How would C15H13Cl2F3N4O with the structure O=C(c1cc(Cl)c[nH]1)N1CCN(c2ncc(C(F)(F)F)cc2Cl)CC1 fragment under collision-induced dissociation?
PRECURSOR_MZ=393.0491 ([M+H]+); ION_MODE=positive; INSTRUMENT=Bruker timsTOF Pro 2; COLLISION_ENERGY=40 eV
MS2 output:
| mass | Relative intensity |
| :-: | :-: |
| 127.990 | 75 |
| 223.025 | 1000 |
| 249.041 | 26 |
| 266.067 | 271 |
